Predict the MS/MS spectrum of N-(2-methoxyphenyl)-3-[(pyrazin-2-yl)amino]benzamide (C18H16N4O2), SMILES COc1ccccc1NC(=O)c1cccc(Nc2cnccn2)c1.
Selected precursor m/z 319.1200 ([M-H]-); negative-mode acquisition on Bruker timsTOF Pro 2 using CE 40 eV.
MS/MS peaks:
strong (>30%): 134.025 [C7H4NO2-] 169.064 285.080 [C17H9N4O-] 303.088 [C17H11N4O2-]
medium (5-30%): 167.047 168.055 [C10H6N3-] 260.085
weak (<5%): 287.092 [C17H11N4O-]
CCS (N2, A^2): 200.1
